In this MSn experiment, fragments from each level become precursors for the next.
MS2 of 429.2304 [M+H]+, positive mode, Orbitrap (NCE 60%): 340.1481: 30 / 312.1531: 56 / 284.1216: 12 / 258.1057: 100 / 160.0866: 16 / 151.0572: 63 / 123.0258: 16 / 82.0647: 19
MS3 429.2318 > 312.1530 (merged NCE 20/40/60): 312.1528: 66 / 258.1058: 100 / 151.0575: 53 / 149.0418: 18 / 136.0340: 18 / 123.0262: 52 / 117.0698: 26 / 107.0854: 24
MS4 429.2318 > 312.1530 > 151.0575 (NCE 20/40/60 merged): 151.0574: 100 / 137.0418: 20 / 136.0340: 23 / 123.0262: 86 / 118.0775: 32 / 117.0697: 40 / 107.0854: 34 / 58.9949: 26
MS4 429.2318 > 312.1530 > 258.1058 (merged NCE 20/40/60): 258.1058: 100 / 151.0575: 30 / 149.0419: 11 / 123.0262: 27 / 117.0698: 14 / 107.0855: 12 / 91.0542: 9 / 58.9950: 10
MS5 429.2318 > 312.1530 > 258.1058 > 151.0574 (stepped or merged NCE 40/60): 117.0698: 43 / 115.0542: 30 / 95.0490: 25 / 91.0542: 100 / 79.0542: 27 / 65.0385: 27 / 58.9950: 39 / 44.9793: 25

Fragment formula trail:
C23H33N4O2S+ -(C5H11NO2)-> C18H22N3S+ -(C9H11N3)-> C9H11S+
C23H33N4O2S+ -(C5H11NO2)-> C18H22N3S+ -(C4H6)-> C14H16N3S+ -(C5H5N3)-> C9H11S+
Q: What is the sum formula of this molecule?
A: C23H32N4O2S
Q: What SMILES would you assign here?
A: COCCCNC(=O)C1CCN(c2ccc(Sc3ccc(C(C)C)cc3)nn2)CC1
Q: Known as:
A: N-(3-METHOXYPROPYL)-1-(6-{[4-(PROPAN-2-YL)PHENYL]SULFANYL}PYRIDAZIN-3-YL)PIPERIDINE-4-CARBOXAMIDE
